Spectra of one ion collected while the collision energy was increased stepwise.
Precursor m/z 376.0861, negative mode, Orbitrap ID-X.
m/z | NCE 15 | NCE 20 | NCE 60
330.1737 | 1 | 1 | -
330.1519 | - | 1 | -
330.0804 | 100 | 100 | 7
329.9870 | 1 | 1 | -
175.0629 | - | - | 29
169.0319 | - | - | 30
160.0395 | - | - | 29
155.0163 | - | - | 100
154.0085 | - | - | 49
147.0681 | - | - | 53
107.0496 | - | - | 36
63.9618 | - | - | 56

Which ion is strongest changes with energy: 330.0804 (C17H16NO4S-) at the low end, 155.0163 (C7H7O2S-) at the high end.
{"adduct": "[M+HCOO]-", "fragments": "330.0804 C17H16NO4S-; 169.0319 C8H9O2S-; 160.0395 C9H6NO2-; 155.0163 C7H7O2S-; 154.0085 C7H6O2S-; 147.0681 C9H9NO-; 107.0496 C7H7O-; 63.9618 O2S-", "formula": "C17H17NO4S", "smiles": "CC(=O)Nc1ccc(C(=O)CS(=O)(=O)c2ccc(C)cc2)cc1"}
